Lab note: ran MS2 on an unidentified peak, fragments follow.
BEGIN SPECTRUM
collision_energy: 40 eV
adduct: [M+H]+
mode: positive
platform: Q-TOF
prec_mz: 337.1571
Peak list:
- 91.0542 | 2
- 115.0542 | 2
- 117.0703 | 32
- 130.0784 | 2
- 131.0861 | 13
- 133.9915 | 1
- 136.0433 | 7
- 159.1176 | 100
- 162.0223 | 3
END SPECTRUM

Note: [M+H]+ assumed; M = 337.1571 - 1.0073 = 336.1498 Da.
Accurate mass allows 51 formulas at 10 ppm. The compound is C17H24N2O3S (-2.8 ppm, 7 rings plus double bonds).
With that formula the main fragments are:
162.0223 C5H8NO3S+, loss of C12H17N
159.1176 C12H15+, loss of C5H10N2O3S
136.0433 C4H10NO2S+, loss of C13H15NO
131.0861 C10H11+, loss of C7H14N2O3S
117.0703 C9H9+, loss of C8H16N2O3S
The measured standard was 1,1-dioxo-N-[1-(5,6,7,8-tetrahydronaphthalen-2-yl)ethyl]-1lambda6-thiomorpholine-4-carboxamide (C17H24N2O3S), SMILES CC(NC(=O)N1CCS(=O)(=O)CC1)c1ccc2c(c1)CCCC2.
